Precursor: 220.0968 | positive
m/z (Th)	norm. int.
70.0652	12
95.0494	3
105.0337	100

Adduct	[M+H]+
Candidate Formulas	C12H13NO3 (-0.1 ppm), C10H15F2NS (+0.9 ppm), C7H14ClN5O (+3.8 ppm), C6H14N5O2P (+4.6 ppm)
Formula	C12H13NO3
Diagnostic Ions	105.0337 = benzoyl; 70.0652 = pyrrolinium (proline/pyrrolidine immonium)
Groups	carboxylic acid; amide; benzene ring; pyrrolidine
Smiles	O=C(O)C1CCCN1C(=O)c1ccccc1
Instrument	Orbitrap ID-X
Collision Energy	NCE 30
